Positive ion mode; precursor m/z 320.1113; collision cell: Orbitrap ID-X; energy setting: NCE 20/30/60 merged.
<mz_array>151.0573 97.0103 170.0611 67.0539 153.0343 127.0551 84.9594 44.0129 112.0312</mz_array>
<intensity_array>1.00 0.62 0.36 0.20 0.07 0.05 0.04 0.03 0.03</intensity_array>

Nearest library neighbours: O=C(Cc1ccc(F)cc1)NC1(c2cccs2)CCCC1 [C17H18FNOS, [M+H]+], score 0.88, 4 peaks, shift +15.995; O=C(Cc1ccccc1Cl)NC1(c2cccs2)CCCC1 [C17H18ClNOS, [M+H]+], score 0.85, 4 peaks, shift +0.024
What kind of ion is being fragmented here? [M+H]+
Calc. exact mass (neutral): 319.1042
Which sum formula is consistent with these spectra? C17H18FNO2S
Identify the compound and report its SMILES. COc1ccc(C(=O)NC2(c3cccs3)CCCC2)cc1F
